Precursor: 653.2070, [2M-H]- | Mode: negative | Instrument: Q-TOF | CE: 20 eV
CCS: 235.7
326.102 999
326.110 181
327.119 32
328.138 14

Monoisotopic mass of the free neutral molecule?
327.1082
Suggest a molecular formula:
C16H16F3NO3
